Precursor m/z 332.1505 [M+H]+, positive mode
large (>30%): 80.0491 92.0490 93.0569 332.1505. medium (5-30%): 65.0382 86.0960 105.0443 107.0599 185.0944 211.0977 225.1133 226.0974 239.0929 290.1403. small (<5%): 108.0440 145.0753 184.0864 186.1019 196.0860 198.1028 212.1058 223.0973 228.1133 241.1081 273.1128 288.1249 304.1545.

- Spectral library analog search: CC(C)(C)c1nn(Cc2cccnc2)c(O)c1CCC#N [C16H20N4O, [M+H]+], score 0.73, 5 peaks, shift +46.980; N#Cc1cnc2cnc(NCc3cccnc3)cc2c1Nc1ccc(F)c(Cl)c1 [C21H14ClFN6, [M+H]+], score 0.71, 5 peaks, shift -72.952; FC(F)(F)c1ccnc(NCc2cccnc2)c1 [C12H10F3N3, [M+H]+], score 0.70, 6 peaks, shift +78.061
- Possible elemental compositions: C19H17N5O (-0.3 ppm), C10H23ClFN5O4 (+2.9 ppm), C12H23F2NO7 (-3.1 ppm), C9H26N5O4PS (-3.3 ppm), C8H20ClF2N9O (-4.6 ppm); 22 CHNOPSFCl formulas within 5 ppm
- Anyone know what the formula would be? C19H17N5O
- Exercise: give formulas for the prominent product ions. 226.0974 C13H12N3O+; 225.1133 C13H13N4+; 211.0977 C12H11N4+; 185.0944 C11H11N3+; 105.0443 C6H5N2+; 93.0569 C6H7N+; 92.0490 C6H6N+; 80.0491 C5H6N+
- What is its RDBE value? 14
- Groups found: lactam; pyridine; pyrimidine
- In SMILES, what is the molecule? Cc1nc(-c2cccnc2)nc2c1CCC(=O)N2Cc1ccncc1
- What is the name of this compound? 4-METHYL-2-(PYRIDIN-3-YL)-8-[(PYRIDIN-4-YL)METHYL]-5H,6H,7H,8H-PYRIDO[2,3-D]PYRIMIDIN-7-ONE
- Which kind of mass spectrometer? Orbitrap ID-X
- CE: 60% (normalized)
